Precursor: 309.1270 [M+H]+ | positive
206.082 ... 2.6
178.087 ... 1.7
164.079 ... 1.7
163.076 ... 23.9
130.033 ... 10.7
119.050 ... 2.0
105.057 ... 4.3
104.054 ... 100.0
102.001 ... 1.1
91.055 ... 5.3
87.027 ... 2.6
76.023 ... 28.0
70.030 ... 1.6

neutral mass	308.1195
candidate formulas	C15H20N2O3S (+0.8 ppm), C12H18F2N2O5 (+4.4 ppm), C17H21ClO3 (+5.8 ppm); 42 CHNOPSFCl formulas within 10 ppm
formula	C15H20N2O3S
diagnostic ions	91.055 = benzyl/tropylium
smiles	O=C(NCCc1ccc2c(c1)OCCO2)N1CCSCC1
instrument	Bruker timsTOF Pro 2
collision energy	40 eV
ccs	168.7
